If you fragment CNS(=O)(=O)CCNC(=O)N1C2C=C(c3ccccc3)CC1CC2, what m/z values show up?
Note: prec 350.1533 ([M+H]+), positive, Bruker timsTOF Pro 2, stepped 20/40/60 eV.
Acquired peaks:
(91.0551 100)
(128.0625 10)
(129.0704 17)
(139.0541 20)
(141.0707 16)
(154.0783 8)
(167.0862 6)
(169.1020 74)
(186.1284 25)
(212.1075 27)
(319.1116 14)
(350.1537 17)
Collision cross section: 183.3
